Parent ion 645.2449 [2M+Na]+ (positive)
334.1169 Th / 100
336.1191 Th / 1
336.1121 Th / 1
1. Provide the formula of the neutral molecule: C17H17N3O3
2. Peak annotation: 334.1169 C17H17N3NaO3+
3. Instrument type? Bruker timsTOF Pro 2
4. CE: 40 eV
5. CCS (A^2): 257.8
